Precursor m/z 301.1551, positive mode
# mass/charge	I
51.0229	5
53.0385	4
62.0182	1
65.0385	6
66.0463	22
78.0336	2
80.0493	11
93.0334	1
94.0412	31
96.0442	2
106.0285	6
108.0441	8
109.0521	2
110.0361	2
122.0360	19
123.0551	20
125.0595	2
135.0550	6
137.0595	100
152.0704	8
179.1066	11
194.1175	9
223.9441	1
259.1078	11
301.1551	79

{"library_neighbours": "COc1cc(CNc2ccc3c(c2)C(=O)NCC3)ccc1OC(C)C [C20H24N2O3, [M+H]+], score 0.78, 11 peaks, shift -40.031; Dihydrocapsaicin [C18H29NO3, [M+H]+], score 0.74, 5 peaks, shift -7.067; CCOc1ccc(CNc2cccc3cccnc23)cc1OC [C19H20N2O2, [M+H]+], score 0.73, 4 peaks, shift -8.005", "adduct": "[M+H]+", "formula": "C17H20N2O3", "fragments": "259.1078 C14H15N2O3+; 194.1175 C11H16NO2+; 179.1066 C11H15O2+; 137.0595 C8H9O2+; 123.0551 C6H7N2O+; 122.0360 C7H6O2+; 94.0412 C6H6O+; 80.0493 C5H6N+", "groups": "amide; methoxy; benzene ring; pyridine", "smiles": "CCCOc1ccc(CNC(=O)c2cccnc2)cc1OC", "instrument": "Orbitrap ID-X, MSn scans merged into one pseudo-MS2", "collision_energy": "NCE 20/30/40/60 merged"}
